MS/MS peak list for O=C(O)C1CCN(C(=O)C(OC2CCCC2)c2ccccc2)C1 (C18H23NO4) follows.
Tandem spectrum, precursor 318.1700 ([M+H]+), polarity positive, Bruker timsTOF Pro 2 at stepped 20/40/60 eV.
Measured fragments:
high, over 30%: 204.1026 [C12H14NO2+]
mid, 5 to 30%: 91.0550 [C7H7+], 232.0973 [C13H14NO3+]
low, up to 5%: 107.0499 [C7H7O+], 118.0659 [C8H8N+], 131.0863 [C10H11+], 250.1081 [C13H16NO4+]
Ion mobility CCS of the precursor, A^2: 175.5
